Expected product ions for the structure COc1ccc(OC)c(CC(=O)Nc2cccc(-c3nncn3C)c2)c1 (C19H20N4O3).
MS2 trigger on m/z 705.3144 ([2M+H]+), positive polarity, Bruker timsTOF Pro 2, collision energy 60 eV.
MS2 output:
151.076,0.07 [C9H11O2+]
175.099,0.32 [C9H11N4+]
176.097,0.02
201.077,0.09 [C10H9N4O+]
353.161,1.00 [C19H21N4O3+]
CCS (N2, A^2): 254.9
